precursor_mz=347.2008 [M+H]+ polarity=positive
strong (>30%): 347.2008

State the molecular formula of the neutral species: C17H26N6S. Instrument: Orbitrap ID-X. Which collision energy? NCE 20%.
